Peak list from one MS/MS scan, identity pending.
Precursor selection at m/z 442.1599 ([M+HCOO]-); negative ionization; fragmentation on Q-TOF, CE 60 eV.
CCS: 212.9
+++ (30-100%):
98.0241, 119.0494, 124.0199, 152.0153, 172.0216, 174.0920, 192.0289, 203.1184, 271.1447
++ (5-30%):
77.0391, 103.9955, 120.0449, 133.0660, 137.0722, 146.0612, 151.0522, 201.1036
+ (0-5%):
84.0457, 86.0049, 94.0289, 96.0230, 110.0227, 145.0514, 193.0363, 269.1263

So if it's [M+HCOO]-, the molecule itself is 442.1599 - 44.9982 = 397.1617 Da.
Formula: C19H22F3N3O3, +0.9 ppm, RDBE 9 (one of 110 candidates at 10 ppm).
Sub-formulas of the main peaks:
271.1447 C16H19N2O2-, loss of C4H4F3NO3
203.1184 C12H15N2O-, loss of C8H8F3NO4
192.0289 C7H5F3NO2-, loss of C13H18N2O3
174.0920 C11H12NO-, loss of C9H11F3N2O4
172.0216 C7H4F2NO2-, loss of C13H19FN2O3
152.0153 C7H3FNO2-, loss of C13H20F2N2O3
124.0199 C6H3FNO-, loss of C14H20F2N2O4
119.0494 C8H7O-, loss of C12H16F3N3O4
98.0241 C4H4NO2-, loss of C16H19F3N2O3
Structural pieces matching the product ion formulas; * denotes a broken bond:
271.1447 *CC(C*)C(=O)N1CCC(NC(=O)c2ccccc2)CC1
203.1184 *N1CCC(NC(=O)c2ccccc2)CC1
192.0289 *C(=O)C1CC(=O)N(CC(F)(F)F)C1
Output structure O=C(NC1CCN(C(=O)C2CC(=O)N(CC(F)(F)F)C2)CC1)c1ccccc1, formula C19H22F3N3O3.
